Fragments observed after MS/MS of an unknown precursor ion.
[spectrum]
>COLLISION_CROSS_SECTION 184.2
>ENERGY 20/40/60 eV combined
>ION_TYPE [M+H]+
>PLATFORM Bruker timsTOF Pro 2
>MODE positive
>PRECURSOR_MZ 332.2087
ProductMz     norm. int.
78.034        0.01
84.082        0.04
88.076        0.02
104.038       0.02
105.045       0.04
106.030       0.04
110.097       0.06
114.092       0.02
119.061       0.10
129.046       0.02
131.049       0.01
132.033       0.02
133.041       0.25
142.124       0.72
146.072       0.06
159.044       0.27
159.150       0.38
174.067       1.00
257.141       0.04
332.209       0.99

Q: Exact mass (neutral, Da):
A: 331.2008
Q: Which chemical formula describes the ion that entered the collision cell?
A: C17H26N5O2+
Q: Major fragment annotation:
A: 174.067 C9H8N3O+; 159.150 C8H19N2O+; 142.124 C8H16NO+; 133.041 C7H5N2O+; 119.061 C7H7N2+
Q: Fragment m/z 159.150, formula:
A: C8H19N2O+
Q: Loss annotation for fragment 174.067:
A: C8H18N2O
Q: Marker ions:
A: 84.082 = tetrahydropyridinium (piperidine type)
Q: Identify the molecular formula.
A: C17H25N5O2
Q: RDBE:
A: 8
Q: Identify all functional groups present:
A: amide, methoxy, tertiary amine, piperidine, pyrazole
Q: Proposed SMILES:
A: COCCN1CCCC(NC(=O)c2c[nH]cc2-c2cnn(C)c2)C1
